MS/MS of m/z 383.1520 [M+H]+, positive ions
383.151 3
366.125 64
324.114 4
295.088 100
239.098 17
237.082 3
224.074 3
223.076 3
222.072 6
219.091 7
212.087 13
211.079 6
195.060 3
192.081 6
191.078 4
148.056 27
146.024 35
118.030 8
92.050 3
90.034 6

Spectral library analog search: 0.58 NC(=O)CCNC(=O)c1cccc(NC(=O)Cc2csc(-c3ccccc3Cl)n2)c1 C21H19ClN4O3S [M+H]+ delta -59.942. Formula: C20H19FN4O3. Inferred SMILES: NC(=O)CCNC(=O)c1cccc(NC(=O)Cc2c[nH]c3ccc(F)cc23)c1. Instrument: Bruker timsTOF Pro 2. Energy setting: 20/40/60 eV combined. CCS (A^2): 200.2.
